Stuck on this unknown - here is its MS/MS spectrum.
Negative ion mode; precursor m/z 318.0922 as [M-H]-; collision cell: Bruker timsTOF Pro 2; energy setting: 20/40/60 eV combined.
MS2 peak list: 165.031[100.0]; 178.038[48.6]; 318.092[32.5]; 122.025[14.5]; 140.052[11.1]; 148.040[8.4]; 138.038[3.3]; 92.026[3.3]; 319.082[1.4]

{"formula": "C15H17N3O3S", "smiles": "CCc1nc(CCNC(=O)c2ccc([N+](=O)[O-])cc2)sc1C"}
